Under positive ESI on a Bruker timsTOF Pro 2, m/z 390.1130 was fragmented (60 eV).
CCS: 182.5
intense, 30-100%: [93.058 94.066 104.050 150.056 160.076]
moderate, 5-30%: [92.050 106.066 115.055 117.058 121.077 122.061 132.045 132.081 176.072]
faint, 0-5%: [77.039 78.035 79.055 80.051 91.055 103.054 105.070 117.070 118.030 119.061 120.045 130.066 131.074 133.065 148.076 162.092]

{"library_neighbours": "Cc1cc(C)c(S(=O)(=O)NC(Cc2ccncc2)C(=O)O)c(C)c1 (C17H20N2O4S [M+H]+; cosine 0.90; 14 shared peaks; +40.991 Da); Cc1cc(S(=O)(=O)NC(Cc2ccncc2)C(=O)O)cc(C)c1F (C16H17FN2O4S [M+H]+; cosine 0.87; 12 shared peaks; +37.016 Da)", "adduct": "[M+H]+", "formula": "C18H19N3O5S", "fragments": "160.076 C10H10NO+, 150.056 C8H8NO2+, 132.045 C8H6NO+, 121.077 C7H9N2+, 106.066 C7H8N+, 104.050 C7H6N+, 94.066 C6H8N+, 93.058 C6H7N+", "smiles": "O=C(O)C(Cc1ccncc1)NS(=O)(=O)c1ccc(N2CCCC2=O)cc1"}
